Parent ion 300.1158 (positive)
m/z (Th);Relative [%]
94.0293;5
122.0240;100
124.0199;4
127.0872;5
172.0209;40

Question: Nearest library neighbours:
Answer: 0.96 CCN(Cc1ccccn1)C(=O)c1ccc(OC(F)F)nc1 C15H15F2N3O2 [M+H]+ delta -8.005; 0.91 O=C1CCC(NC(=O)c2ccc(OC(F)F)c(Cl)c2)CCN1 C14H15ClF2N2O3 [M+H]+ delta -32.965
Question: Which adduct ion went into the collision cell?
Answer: [M+H]+
Question: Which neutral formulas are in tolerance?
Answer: C13H15F2N3O3 (+1.3 ppm), C10H20Cl2FN5 (+1.8 ppm), C17H18NO2P (+3.4 ppm), C13H18ClF4N (+7.1 ppm), C8H18FN5O4S (+7.3 ppm); 30 CHNOPSFCl formulas within 10 ppm
Question: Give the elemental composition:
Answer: C13H15F2N3O3
Question: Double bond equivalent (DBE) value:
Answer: 7
Question: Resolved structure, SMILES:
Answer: CCN(C(=O)c1ccc(OC(F)F)nc1)C1CCNC1=O
Question: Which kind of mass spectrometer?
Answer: Bruker timsTOF Pro 2
Question: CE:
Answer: 40 eV
Question: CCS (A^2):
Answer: 166.2
